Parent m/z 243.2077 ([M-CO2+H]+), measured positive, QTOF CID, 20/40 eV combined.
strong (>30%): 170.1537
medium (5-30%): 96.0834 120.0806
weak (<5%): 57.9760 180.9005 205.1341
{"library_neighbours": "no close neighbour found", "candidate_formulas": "C15H22N6 (-1.2 ppm), C14H26N2O4 (+3.5 ppm), C12H23FN6O (-5.2 ppm), C15H27FN2S (+8.2 ppm), C9H24F2N6O2 (-9.2 ppm); 8 CHNOPSFCl formulas within 10 ppm", "formula": "C14H26N2O4", "rdbe": "3", "smiles": "CC1CN(C(C(=O)NCCC(=O)O)C(C)C)CC(C)O1"}
